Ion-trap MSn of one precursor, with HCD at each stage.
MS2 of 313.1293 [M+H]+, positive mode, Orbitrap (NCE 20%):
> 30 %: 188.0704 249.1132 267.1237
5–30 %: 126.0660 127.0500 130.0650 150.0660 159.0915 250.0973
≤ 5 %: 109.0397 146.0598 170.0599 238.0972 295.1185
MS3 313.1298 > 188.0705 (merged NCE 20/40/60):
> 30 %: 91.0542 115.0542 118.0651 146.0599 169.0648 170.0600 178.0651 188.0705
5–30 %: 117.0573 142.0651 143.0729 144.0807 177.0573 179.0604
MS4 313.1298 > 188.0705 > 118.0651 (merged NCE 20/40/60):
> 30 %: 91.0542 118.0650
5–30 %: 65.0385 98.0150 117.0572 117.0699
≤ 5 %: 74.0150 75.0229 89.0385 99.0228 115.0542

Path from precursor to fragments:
C16H17N4O3+ -(C5H7N3O)-> C11H10NO2+ -(C3H2O2)-> C8H8N+
Q: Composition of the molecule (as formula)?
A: C16H16N4O3
Q: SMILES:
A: Cc1cc(C(=O)NC(Cc2c[nH]c3ccccc23)C(=O)O)n[nH]1
